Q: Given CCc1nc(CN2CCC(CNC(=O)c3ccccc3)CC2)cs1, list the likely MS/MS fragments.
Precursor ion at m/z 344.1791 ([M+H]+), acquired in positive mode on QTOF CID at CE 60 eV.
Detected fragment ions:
(70.995 100);(77.039 16) C6H5+;(96.081 5) C6H10N+;(105.034 27) C7H5O+;(126.038 64) C6H8NS+
CCS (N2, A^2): 185.0
